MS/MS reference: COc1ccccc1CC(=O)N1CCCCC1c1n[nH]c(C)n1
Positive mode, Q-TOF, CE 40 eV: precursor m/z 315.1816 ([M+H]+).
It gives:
picco 167.130: 517 | picco 150.104: 273 | picco 121.066: 722 | picco 93.071: 87 |
picco 91.055: 524 | picco 84.081: 866 | picco 84.056: 1000
